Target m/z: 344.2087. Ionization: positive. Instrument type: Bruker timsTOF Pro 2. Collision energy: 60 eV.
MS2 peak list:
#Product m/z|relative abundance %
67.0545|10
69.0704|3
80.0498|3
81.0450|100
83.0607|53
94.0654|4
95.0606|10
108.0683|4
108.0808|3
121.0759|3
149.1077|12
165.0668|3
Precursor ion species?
[M+H]+
What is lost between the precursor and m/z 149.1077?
C9H13N3O2
What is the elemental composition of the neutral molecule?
C18H25N5O2
What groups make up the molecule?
tertiary amine, pyrrolidine, pyrazole
Suggested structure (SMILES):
Cc1nnc(C23COCC2CN(Cc2ccnn2C2CCCC2)C3)o1
